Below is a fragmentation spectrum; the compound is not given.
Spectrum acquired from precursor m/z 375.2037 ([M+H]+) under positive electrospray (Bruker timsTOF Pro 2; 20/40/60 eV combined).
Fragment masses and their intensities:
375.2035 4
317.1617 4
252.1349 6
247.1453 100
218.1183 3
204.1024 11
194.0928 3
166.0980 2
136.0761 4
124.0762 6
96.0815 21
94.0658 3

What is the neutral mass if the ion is [M+H]+? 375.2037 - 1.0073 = 374.1964 Da.
62 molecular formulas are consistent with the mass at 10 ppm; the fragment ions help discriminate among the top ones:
C12H26N10O2S +0.9 ppm, 100%
C19H26N4O4 +2.7 ppm, 100%
C17H23FN8O -3.9 ppm, 100%
C19H26F4N2O -4.6 ppm, 100%
Fragment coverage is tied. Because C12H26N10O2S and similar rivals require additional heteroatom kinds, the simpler C19H26N4O4 is chosen (+2.7 ppm; RDBE 9).
Proposed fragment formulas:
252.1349 C12H18N3O3+, loss of C7H9NO
247.1453 C14H19N2O2+, loss of C5H8N2O2
204.1024 C12H14NO2+, loss of C7H13N3O2
124.0762 C7H10NO+, loss of C12H17N3O3
96.0815 C6H10N+, loss of C13H17N3O4
ID: COc1ccccc1NC(=O)C1CCN(Cc2nc(C(C)OC)no2)CC1  FORMULA: C19H26N4O4
